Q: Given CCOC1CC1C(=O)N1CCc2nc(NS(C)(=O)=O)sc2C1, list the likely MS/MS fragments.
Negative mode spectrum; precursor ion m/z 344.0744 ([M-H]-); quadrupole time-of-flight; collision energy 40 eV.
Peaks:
mz	rel_int (%)	Ion
125.018	100.0	C5H5N2S-
202.996	47.6	C6H7N2O2S2-
151.021	20.6
265.089	17.3	C12H15N3O2S-
152.029	14.2	C6H6N3S-
136.010	10.2	C6H4N2S-
118.041	8.1
128.071	6.9	C6H10NO2-
124.010	6.0	C5H4N2S-
153.037	4.1
137.019	3.8	C6H5N2S-
82.984	3.8	C3HNS-
78.986	3.8	CH3O2S-
264.081	3.3	C12H14N3O2S-
118.992	2.6
Ion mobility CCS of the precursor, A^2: 182.2
